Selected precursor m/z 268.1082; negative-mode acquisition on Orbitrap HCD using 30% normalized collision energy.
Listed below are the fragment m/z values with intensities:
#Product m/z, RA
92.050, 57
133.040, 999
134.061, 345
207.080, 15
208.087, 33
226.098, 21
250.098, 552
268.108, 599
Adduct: [M-H]-
Formula: C15H15N3O2
Smiles: CC(=O)Nc1ccc(C(=O)Nc2ccccc2N)cc1
Name: Tacedinaline
